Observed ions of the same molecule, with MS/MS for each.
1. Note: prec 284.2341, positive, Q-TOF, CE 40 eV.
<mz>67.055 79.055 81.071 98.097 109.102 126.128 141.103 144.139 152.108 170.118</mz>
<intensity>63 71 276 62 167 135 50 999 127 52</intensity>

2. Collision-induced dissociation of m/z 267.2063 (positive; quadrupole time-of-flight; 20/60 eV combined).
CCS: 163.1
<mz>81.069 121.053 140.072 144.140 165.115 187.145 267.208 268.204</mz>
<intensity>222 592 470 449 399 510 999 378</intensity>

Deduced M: 283.2268 from 284.2341 as [M+H]+; 283.2256 from 267.2063 as [M+H-NH3]+.
Based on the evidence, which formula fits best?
C15H29N3O2
Exercise: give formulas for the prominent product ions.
from the [M+H]+ precursor, 152.108 C9H14NO+; 144.139 C8H18NO+; 126.128 C8H16N+; 109.102 C8H13+; 81.071 C6H9+
In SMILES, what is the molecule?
NCC1CCC(NC(=O)N2CCCC(CCO)CC2)C1
